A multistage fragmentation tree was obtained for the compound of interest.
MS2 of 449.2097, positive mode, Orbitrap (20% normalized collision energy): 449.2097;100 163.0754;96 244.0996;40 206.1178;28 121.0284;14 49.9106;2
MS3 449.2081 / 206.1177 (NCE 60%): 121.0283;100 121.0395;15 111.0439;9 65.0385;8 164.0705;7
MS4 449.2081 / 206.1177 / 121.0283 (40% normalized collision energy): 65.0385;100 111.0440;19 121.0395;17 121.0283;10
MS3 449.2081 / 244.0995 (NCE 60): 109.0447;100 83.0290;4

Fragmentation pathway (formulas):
C24H26FN6O2+, minus C12H10FN5 gives C12H16NO2+, minus C5H11N gives C7H5O2+
C24H26FN6O2+, minus C12H15NO2 gives C12H11FN5+
Q: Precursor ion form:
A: [M+H]+
Q: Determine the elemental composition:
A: C24H25FN6O2
Q: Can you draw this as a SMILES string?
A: CC(C)Oc1ccc(C(=O)NCCn2ncc3c(NCc4ccc(F)cc4)ncnc32)cc1
